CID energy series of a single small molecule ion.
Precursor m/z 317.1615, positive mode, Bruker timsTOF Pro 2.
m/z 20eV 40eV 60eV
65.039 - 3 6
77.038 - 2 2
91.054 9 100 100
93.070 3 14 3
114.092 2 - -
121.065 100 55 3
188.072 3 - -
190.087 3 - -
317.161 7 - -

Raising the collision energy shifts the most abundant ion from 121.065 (C8H9O+) to 91.054 (C7H7+).
Which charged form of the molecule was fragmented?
[M+H]+
So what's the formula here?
C16H20N4O3
Structure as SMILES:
COc1ccccc1Cn1cc(C(=O)N2CCC(OC)C2)nn1
